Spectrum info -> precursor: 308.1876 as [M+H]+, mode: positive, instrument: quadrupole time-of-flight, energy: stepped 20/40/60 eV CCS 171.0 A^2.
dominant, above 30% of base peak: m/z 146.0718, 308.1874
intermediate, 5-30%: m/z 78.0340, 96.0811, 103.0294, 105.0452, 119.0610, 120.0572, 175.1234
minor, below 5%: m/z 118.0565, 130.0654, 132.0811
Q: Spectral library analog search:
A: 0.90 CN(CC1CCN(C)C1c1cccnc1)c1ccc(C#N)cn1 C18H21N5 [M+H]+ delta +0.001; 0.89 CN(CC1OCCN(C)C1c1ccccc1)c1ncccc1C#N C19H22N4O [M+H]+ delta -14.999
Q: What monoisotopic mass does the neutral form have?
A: 307.1797
Q: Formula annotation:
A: C18H21N5
Q: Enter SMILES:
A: c1cncc(C2C(CN(C)c3ncccc3C#N)CCN2C)c1
Q: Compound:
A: 2-[methyl({[(2R,3S)-1-methyl-2-(pyridin-3-yl)pyrrolidin-3-yl]methyl})amino]pyridine-3-carbonitrile
